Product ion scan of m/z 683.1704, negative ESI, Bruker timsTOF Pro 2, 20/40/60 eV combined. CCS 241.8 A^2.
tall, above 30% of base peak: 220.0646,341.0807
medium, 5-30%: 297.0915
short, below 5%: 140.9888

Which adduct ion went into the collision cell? [2M-H]-. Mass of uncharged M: 342.0886. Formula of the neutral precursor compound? C14H18N2O6S. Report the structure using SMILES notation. O=C(O)c1ccc(S(=O)(=O)N2CCOC3(CCOCC3)C2)cn1.
